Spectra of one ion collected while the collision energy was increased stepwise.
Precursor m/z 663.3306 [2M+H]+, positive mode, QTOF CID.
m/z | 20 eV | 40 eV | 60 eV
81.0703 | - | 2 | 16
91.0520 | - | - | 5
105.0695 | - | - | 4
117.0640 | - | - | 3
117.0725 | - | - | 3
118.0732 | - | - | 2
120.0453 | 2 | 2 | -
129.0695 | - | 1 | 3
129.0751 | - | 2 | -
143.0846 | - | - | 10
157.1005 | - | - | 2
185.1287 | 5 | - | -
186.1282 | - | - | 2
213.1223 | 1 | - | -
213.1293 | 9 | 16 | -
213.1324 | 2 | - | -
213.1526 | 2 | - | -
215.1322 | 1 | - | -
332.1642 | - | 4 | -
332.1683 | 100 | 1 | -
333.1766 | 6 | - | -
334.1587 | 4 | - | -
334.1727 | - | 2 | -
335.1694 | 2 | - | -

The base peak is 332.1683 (C19H26NO2S+) when the collision energy is low and 81.0703 (C6H9+) when it is high.
FRAGMENTS: 332.1683 C19H26NO2S+, 81.0703 C6H9+
FORMULA: C19H25NO2S
SMILES: O=S1CCN(C(=O)C2(Cc3ccccc3)CC3CCC2C3)CC1
